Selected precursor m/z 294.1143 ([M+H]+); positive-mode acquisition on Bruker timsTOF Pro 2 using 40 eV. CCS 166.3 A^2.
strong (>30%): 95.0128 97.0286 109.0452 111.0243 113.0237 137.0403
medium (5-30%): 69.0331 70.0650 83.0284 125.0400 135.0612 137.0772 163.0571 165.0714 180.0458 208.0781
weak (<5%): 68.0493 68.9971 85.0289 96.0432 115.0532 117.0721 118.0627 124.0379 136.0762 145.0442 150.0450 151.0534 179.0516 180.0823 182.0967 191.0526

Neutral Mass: 293.1063
Fragments: 180.0458 C9H7FNO2+; 137.0403 C8H6FO+; 113.0237 C5H5O3+; 111.0243 C6H4FO+; 109.0452 C7H6F+; 97.0286 C5H5O2+; 95.0128 C5H3O2+; 70.0650 C4H8N+
Diagnostic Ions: 109.0452 = fluorobenzyl, 70.0650 = pyrrolinium (proline/pyrrolidine immonium)
Formula: C15H16FNO4
Rdbe: 8
Smiles: O=C(O)C1(C(=O)N2CCC(Oc3ccc(F)cc3)C2)CC1
